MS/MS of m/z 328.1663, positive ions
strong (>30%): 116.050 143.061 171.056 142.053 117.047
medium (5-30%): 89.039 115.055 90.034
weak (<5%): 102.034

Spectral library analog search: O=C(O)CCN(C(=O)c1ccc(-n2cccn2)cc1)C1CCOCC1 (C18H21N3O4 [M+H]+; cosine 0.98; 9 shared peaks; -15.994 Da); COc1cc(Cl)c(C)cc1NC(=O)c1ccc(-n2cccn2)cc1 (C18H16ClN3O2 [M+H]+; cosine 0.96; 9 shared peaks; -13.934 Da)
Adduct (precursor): [M+H]+
Candidate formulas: C12H27Cl2N5O (-0.7 ppm), C18H21N3O3 (+2.2 ppm), C17H26ClNO3 (-3.4 ppm), C13H30ClN3S2 (+6.3 ppm); 36 CHNOPSFCl formulas within 10 ppm
Formula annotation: C18H21N3O3
Index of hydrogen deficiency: 10
Propose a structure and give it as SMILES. CCOC(=O)C1CCCN(C(=O)c2ccc(-n3cccn3)cc2)C1
MS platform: Bruker timsTOF Pro 2
Which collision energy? 60 eV
CCS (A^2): 179.6
